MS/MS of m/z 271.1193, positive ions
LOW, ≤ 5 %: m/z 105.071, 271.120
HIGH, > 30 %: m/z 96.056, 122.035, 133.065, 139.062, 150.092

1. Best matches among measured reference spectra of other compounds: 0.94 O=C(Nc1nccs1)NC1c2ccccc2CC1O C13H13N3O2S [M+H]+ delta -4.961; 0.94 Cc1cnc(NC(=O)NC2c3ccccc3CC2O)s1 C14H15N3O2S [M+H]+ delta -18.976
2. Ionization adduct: [M+H]+
3. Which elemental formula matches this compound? C14H14N4O2
4. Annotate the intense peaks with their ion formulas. 150.092 C9H12NO+, 139.062 C5H7N4O+, 133.065 C9H9O+, 122.035 C5H4N3O+, 96.056 C4H6N3+
5. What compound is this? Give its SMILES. O=C(Nc1cccnn1)NC1c2ccccc2CC1O
6. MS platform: Bruker timsTOF Pro 2
7. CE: 20 eV
8. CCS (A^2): 158.2
